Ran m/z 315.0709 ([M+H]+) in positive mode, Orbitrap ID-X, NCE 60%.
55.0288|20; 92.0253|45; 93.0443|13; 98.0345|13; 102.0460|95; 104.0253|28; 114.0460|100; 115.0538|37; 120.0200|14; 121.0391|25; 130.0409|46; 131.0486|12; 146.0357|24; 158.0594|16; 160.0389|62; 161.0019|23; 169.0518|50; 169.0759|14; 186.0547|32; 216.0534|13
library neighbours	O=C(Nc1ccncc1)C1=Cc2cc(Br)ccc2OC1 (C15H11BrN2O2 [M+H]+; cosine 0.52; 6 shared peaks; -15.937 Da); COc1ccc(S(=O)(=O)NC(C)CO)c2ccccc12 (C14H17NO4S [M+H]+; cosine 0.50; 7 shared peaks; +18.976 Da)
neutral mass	314.0651
candidate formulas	C14H13ClF2N2O2 (+0.8 ppm), C8H8F2N10S (+4.5 ppm), C12H17F3O2S2 (+4.5 ppm), C14H10N4O5 (-4.8 ppm); 38 CHNOPSFCl formulas within 5 ppm
formula	C14H10N4O5
fragments	169.0759 C11H9N2+, 160.0389 C9H6NO2+, 121.0391 C6H5N2O+, 115.0538 C9H7+, 114.0460 C9H6+, 98.0345 C3H4N3O+, 93.0443 C5H5N2+, 55.0288 C2H3N2+
name	dantrolene
smiles	O=C1CN(N=Cc2ccc(-c3ccc([N+](=O)[O-])cc3)o2)C(=O)N1
